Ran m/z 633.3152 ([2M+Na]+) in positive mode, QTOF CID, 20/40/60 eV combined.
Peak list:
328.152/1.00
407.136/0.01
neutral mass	305.1627
formula	C17H23NO4
